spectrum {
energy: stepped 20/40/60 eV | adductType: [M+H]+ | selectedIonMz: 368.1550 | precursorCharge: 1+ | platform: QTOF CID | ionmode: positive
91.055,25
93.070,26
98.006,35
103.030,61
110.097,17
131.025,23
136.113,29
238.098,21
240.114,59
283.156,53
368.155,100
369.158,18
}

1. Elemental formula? C19H21N5OS
2. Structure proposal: CN(Cc1nccs1)C1CC12CCN(C(=O)c1ccc(C#N)cn1)CC2
